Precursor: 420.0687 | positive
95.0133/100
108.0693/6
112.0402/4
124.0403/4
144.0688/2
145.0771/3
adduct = [M+H]+
formula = C18H17N3O5S2
precursor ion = C18H18N3O5S2+
fragments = 145.0771 C9H9N2+, 124.0403 C6H6NO2+, 112.0402 C5H6NO2+, 108.0693 C6H8N2+, 95.0133 C5H3O2+
smiles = O=C(CCNC(=O)c1ccoc1)Nc1ccccc1NS(=O)(=O)c1cccs1
name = 3-[(furan-3-yl)formamido]-N-[2-(thiophene-2-sulfonamido)phenyl]propanamide
instrument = Bruker timsTOF Pro 2
collision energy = 60 eV
ccs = 193.7
